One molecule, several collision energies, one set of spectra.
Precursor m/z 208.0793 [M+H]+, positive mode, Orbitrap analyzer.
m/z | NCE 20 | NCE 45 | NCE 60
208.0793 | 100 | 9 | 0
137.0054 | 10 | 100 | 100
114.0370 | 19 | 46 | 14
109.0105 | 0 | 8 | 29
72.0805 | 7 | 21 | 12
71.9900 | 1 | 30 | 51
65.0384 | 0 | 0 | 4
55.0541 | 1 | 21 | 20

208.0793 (C11H14NOS+) dominates at low energy and 137.0054 (C7H5OS+) at high energy.
Q: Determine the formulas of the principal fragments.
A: 137.0054 C7H5OS+, 114.0370 C5H8NS+, 109.0105 C6H5S+, 72.0805 C4H10N+, 71.9900 C2H2NS+, 55.0541 C4H7+
Q: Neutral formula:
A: C11H13NOS
Q: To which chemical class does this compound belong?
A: 1-hydroxy-4-unsubstituted benzenoids
Q: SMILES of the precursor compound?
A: N1(C(=S)c2ccccc2O)CCCC1
Q: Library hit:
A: K-Ras-IN-1
